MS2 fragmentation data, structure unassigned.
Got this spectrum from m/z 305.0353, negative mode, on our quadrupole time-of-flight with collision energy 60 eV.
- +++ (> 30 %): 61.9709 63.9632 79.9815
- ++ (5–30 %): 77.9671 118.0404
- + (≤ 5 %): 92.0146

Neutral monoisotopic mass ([M-H]-): 305.0353 + 1.0073 = 306.0426 Da
Filtering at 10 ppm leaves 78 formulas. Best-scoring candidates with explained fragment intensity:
C12H10N4O4S +1.0 ppm, 100%
C9H11FN4O5S -2.8 ppm, 100%
C8H14F3N2O3PS +3.6 ppm, 100%
C10H15N2O5PS -4.4 ppm, 100%
Tied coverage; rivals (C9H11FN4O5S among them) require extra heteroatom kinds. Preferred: C12H10N4O4S, +1.0 ppm, RDBE 10.
Subformula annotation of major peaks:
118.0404 C6H4N3-, loss of C6H5NO4S
79.9815 H2NO2S-, loss of C12H7N3O2
77.9671 NO2S-, loss of C12H9N3O2
63.9632 O2S-, loss of C12H9N4O2
61.9709 NOS-, loss of C12H9N3O3
Observed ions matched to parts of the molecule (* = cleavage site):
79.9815 *S(N)(=O)=O
77.9671 *S(N)(=O)=O
Answer: 2-methyl-5-[3-(pyridin-2-yl)-1,2,4-oxadiazol-5-yl]furan-3-sulfonamide; C12H10N4O4S; c1(-c2cc(S(N)(=O)=O)c(C)o2)nc(-c2ccccn2)no1
